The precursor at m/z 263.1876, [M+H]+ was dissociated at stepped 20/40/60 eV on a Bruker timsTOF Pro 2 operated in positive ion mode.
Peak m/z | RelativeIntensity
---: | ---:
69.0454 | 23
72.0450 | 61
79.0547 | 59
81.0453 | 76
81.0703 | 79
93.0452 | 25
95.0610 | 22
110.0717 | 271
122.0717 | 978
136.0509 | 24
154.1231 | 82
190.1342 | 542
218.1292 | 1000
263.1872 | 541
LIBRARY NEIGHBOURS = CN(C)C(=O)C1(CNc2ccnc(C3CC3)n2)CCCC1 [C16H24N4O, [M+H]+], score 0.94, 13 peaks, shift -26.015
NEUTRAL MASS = 262.1794
FORMULA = C14H22N4O
FRAGMENTS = 218.1292 C12H16N3O+, 190.1342 C11H16N3+, 154.1231 C9H16NO+, 122.0717 C6H8N3+, 110.0717 C5H8N3+
NEUTRAL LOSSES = C2H7N (dimethylamine or ethylamine) to 218.1292
SMILES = c1(C)nccc(NCC2(C(=O)N(C)C)CCCC2)n1
